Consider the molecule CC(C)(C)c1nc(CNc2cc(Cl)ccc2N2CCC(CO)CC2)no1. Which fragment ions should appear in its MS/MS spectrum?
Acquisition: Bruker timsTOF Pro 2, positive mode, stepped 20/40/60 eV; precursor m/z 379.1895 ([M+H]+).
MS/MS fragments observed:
strong (>30%): 253.111 379.191
medium (5-30%): 97.065 153.022 167.038 179.038 180.038 181.046 207.067 217.134 235.099 237.082
weak (<5%): 116.107 155.037 156.045 169.053 193.052
